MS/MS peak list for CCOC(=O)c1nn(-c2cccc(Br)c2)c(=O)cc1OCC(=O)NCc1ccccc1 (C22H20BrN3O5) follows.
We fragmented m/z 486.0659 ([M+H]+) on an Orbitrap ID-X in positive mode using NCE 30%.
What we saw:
(338.997,39) / (310.966,11) / (148.075,5) / (107.049,5) / (91.054,100)
